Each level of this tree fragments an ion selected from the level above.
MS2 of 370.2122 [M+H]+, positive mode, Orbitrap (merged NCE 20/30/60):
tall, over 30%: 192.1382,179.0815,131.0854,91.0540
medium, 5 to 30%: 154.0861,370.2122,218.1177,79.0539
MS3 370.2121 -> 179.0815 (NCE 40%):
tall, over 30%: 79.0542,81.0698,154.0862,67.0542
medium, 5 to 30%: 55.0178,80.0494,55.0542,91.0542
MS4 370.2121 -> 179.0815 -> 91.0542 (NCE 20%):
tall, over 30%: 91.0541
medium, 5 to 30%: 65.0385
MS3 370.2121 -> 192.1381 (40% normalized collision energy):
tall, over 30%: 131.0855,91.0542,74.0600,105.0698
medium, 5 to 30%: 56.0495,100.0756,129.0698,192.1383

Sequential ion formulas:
C21H28N3O3+ -(C12H17NO)-> C9H11N2O2+ -(C2H4N2O2)-> C7H7+
C21H28N3O3+ -(C9H10N2O2)-> C12H18NO+
formula	C21H27N3O3
smiles	O=C(NCc1noc2c1CCCC2)N1CCOC(CCc2ccccc2)C1
